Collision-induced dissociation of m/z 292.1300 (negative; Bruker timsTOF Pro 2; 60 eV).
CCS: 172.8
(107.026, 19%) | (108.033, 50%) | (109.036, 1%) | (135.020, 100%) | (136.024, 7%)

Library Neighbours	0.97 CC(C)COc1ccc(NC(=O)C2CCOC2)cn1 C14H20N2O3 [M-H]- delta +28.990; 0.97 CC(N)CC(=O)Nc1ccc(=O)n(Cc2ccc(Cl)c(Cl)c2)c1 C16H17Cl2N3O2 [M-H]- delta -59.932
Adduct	[M-H]-
Formula	C14H19N3O4
Rdbe	7
Smiles	COc1ccc(NC(=O)CN2CCCCC(O)C2=O)cn1
